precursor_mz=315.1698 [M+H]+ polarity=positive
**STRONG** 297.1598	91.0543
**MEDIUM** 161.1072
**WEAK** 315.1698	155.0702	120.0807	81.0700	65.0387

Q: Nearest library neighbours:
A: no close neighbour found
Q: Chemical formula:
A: C18H22N2O3
Q: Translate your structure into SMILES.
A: N#CCCN(Cc1ccccc1)C(=O)C1CCCCC1C(=O)O
Q: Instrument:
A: Orbitrap ID-X
Q: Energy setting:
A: merged NCE 15/20/60
